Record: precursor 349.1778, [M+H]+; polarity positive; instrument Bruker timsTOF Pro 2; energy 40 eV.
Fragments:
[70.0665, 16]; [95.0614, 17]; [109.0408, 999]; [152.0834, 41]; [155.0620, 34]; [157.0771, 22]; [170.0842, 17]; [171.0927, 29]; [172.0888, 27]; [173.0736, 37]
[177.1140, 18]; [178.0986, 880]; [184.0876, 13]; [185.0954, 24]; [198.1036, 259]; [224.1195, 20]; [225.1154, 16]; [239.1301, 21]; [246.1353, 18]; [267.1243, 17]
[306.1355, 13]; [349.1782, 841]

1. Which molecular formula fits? C19H20N6O
2. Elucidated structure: Cn1nccc1C(=O)N1CCN(c2ccnc(-c3ccccc3)n2)CC1
3. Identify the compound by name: 4-[4-(1-methyl-1H-pyrazole-5-carbonyl)piperazin-1-yl]-2-phenylpyrimidine
